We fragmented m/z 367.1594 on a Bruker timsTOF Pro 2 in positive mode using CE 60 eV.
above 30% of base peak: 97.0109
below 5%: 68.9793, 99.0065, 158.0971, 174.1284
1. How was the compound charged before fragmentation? [M+H]+
2. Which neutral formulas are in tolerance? C20H22N4OS (+1.9 ppm), C17H20F6N2 (-2.6 ppm), C12H26N6O3S2 (+3.7 ppm), C13H23FN4O7 (-8.1 ppm); 82 CHNOPSFCl formulas within 10 ppm
3. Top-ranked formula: C20H22N4OS
4. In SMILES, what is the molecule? CC(C)c1cccc2c1CCN(C(=O)c1cn(Cc3cccs3)nn1)C2
